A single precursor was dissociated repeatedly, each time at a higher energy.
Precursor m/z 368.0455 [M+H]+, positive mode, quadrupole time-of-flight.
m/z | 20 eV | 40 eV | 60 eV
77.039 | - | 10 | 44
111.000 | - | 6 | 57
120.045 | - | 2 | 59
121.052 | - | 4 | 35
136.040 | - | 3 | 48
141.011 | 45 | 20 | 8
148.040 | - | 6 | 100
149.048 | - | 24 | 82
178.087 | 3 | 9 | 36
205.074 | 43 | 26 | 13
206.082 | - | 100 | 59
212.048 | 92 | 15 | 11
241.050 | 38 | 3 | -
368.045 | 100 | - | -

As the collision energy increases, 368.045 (C17H16Cl2NO4+) gives way to 148.040 (C8H6NO2+) as the dominant ion.
1. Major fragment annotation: 212.048 C10H11ClNO2+; 206.082 C11H12NO3+; 205.074 C11H11NO3+; 178.087 C10H12NO2+; 149.048 C8H7NO2+; 148.040 C8H6NO2+; 141.011 C7H6ClO+; 136.040 C7H6NO2+
2. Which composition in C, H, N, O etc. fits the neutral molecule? C17H15Cl2NO4
3. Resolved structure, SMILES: O=C(COc1ccccc1Cl)Nc1cc2c(cc1Cl)OCCCO2
